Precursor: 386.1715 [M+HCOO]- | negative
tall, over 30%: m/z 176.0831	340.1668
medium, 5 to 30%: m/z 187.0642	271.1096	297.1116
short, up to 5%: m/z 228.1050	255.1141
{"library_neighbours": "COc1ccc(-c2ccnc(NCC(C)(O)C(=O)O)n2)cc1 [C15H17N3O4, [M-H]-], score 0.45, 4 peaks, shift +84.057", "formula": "C19H23N3O3", "rdbe": "10", "name": "3-[(3aS,6aS)-3a-[3-(propan-2-yl)-1,2,4-oxadiazol-5-yl]-octahydrocyclopenta[c]pyrrole-2-carbonyl]phenol", "smiles": "CC(C)c1noc(C23CCCC2CN(C(=O)c2cccc(O)c2)C3)n1", "instrument": "Bruker timsTOF Pro 2", "collision_energy": "stepped 20/40/60 eV", "ccs": "269.5"}
